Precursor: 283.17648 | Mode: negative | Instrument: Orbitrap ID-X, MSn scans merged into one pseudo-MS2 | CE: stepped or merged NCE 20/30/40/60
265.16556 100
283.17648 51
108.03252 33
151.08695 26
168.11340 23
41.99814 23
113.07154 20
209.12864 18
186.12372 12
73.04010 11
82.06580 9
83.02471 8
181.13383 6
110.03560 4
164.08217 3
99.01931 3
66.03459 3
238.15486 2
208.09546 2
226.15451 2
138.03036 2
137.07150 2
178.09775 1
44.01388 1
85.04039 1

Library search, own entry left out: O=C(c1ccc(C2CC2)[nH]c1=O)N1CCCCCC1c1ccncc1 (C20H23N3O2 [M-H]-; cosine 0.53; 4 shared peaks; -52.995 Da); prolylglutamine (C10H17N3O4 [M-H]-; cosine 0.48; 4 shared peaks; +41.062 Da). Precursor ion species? [M-H]-. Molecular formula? C13H24N4O3. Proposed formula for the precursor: C13H23N4O3-. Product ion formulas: 265.16556 C13H21N4O2-; 168.11340 C8H14N3O-; 151.08695 C8H11N2O-; 108.03252 C5H4N2O-; 41.99814 CNO-. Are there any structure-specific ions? 41.99814 = cyanate. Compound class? Amino acids, peptides, and analogues. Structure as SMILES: C1CCC(C(=O)NC(CC(C)C)C(=O)NCC(N)=O)N1. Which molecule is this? Melanostatin. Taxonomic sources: Streptomyces clavifer.
